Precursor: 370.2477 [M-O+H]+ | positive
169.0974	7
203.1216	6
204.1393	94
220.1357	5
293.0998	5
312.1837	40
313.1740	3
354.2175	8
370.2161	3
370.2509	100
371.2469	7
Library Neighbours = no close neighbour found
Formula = C22H31N3O3
Fragments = 354.2175 C21H28N3O2+, 312.1837 C19H24N2O2+, 220.1357 C13H18NO2+, 204.1393 C13H18NO+, 169.0974 C8H13N2O2+
Rdbe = 9
Smiles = CC(=O)N1CC(O)CC1C(=O)N1CCC2(CCN(Cc3ccccc3)CC2)C1
Instrument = Bruker timsTOF Pro 2
Collision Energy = 20 eV
Ccs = 185.3
